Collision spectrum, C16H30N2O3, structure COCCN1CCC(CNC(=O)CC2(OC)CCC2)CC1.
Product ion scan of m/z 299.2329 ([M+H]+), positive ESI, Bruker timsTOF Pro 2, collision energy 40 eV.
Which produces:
**HIGH (above 30% of base peak)** 156.1388 [C9H18NO+], 167.1186 [C9H15N2O+]
**MID (5-30%)** 98.0968 [C6H12N+], 102.0916 [C5H12NO+], 124.1129 [C8H14N+], 154.1227 [C9H16NO+], 199.1438 [C10H19N2O2+], 267.2071 [C15H27N2O2+]
